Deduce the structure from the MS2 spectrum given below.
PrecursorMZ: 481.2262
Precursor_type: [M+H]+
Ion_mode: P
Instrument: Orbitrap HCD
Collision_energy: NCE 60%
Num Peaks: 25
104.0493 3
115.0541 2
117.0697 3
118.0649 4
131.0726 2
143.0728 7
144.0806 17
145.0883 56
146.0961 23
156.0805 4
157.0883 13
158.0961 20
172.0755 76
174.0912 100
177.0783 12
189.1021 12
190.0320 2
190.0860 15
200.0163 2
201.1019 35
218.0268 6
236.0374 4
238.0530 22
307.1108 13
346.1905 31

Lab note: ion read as [M+H]+, so M = 481.2262 - 1.0073 = 480.2189 Da.
For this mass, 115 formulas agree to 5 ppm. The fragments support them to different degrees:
C18H28N10O6 -0.8 ppm, 94%
C26H32N4O3S -1.2 ppm, 100%
C17H34FN8O3PS -1.5 ppm, 100%
Fragment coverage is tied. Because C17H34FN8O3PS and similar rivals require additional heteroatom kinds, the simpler C26H32N4O3S is chosen (-1.2 ppm; RDBE 13).
Top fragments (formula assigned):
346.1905 C22H24N3O+, loss of C4H9NO2S
238.0530 C11H12NO3S+, loss of C15H21N3
201.1019 C12H13N2O+, loss of C14H20N2O2S
174.0912 C11H12NO+, loss of C15H21N3O2S
172.0755 C11H10NO+, loss of C15H23N3O2S
146.0961 C10H12N+, loss of C16H21N3O3S
145.0883 C10H11N+, loss of C16H22N3O3S
Structural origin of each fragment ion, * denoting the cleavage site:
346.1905 *c1cc(C(=O)NCCc2c[nH]c3ccc(C)cc23)ccc1N1CCCC1
201.1019 *C(=O)NCCc1c[nH]c2ccc(C)cc12
174.0912 *C(=O)c1ccc(N2CCCC2)c(*)c1
172.0755 *C(=O)c1ccc(N2CCCC2)c(*)c1
Pretty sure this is N-[2-(5-METHYL-1H-INDOL-3-YL)ETHYL]-4-(PYRROLIDIN-1-YL)-3-(PYRROLIDINE-1-SULFONYL)BENZAMIDE, C26H32N4O3S, SMILES Cc1ccc2[nH]cc(CCNC(=O)c3ccc(N4CCCC4)c(S(=O)(=O)N4CCCC4)c3)c2c1.
